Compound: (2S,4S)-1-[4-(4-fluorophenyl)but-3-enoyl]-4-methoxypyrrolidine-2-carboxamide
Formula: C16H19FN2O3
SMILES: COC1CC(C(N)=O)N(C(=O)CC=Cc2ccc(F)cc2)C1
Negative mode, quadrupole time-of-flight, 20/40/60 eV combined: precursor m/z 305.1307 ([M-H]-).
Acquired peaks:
111.0565:257[C5H7N2O-] 113.0389:26[C9H5-] 133.0456:79[C9H6F-] 135.0613:265[C9H8F-] 141.0347:70[C10H5O-] 143.0822:527[C6H11N2O2-] 161.0410:999[C10H6FO-] 169.0616:99[C7H9N2O3-] 230.0985:28[C14H13FNO-] 273.1059:68[C15H14FN2O2-] 305.1318:166[C16H18FN2O3-]
Ion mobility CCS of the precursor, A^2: 178.2
